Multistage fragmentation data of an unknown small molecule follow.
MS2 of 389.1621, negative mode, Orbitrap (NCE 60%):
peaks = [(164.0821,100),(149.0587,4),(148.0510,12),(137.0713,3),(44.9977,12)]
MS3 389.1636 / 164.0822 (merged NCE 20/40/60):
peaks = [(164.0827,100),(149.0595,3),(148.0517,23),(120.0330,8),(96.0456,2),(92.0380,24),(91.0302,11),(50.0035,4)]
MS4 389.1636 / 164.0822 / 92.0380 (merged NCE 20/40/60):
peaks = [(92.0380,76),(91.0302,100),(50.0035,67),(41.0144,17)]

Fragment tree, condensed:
C19H22FN4O4-, minus C11H12FNO3 gives C8H10N3O-, minus C3H6NO gives C5H4N2-
{"adduct": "[M+HCOO]-", "formula": "C18H21FN4O2", "smiles": "Cc1cc(F)ccc1C(C)NC(=O)Nc1ccc(C(=O)N(C)C)cn1", "name": "6-({[(1R)-1-(4-fluoro-2-methylphenyl)ethyl]carbamoyl}amino)-N,N-dimethylpyridine-3-carboxamide"}
